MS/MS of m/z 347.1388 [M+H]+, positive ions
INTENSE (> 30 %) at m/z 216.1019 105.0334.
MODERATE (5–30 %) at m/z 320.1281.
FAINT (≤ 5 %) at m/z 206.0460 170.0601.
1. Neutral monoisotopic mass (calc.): 346.1317
2. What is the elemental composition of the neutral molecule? C21H18N2O3
3. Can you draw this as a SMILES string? CCOC(=O)CC1(C#N)c2ccccc2C=CN1C(=O)c1ccccc1
4. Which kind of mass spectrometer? Orbitrap ID-X
5. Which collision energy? NCE 20
